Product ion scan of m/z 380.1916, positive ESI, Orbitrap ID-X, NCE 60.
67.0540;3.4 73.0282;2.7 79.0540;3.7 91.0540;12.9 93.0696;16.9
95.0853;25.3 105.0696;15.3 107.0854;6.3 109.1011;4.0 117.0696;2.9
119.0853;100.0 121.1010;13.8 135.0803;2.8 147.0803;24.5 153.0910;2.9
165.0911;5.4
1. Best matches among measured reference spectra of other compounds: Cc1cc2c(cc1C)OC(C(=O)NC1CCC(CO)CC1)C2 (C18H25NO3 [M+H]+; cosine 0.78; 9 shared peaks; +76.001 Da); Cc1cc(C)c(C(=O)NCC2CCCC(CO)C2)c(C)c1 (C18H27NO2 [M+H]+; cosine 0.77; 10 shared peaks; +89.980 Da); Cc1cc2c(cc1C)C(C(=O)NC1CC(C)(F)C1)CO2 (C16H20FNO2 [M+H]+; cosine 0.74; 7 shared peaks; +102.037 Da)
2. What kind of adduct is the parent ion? [M+NH4]+
3. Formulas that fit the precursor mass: C12H22F4N4O4 (+0.2 ppm), C16H26O9 (+0.3 ppm), C12H23ClN8O3 (-1.1 ppm); 39 CHNOPSFCl formulas within 5 ppm
4. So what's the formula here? C16H26O9
5. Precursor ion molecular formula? C16H30NO9+
6. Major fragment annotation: 147.0803 C10H11O+; 119.0853 C9H11+; 105.0696 C8H9+; 95.0853 C7H11+; 93.0696 C7H9+
7. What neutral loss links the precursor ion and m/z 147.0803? C6H19NO8
8. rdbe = 4
9. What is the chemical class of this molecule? Terpene glycosides
10. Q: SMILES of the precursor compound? CC1=C(COC2OC(CO)C(O)C(O)C2O)C(C(CO)C(=O)O)CC1
